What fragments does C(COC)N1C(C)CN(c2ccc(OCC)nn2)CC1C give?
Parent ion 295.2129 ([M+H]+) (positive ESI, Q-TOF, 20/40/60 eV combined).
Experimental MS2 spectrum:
peaks:
  - [80.0133, 9.3]
  - [84.0809, 9.7]
  - [97.0399, 12.3]
  - [112.0512, 6.8]
  - [116.1074, 12.1]
  - [136.0514, 16.9]
  - [150.0670, 7.8]
  - [152.0826, 58.3]
  - [180.1138, 86.2]
  - [192.1138, 66.4]
  - [220.1450, 55.3]
  - [295.2132, 100.0]
CCS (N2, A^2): 170.6
